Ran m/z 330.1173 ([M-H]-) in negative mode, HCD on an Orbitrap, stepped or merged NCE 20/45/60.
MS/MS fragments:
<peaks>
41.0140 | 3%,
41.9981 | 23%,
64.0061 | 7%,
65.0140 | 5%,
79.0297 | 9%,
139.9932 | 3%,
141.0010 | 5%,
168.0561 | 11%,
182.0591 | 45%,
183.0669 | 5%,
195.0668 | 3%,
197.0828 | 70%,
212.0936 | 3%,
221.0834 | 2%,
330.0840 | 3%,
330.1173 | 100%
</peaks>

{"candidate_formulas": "C16H15F2N5O (+0.3 ppm), C9H23FN5O3PS (+0.8 ppm), C18H19ClFN3 (-1.7 ppm); 27 CHNOPSFCl formulas within 5 ppm", "formula": "C16H15F2N5O", "fragments": "197.0828 C11H9N4-; 183.0669 C10H7N4-; 182.0591 C10H6N4-; 168.0561 C10H6N3-; 41.9981 CNO-", "rdbe": "11", "smiles": "Cn1nc(-c2ccccc2)c2c(NC(=O)C3CC3C(F)F)[nH]nc21"}
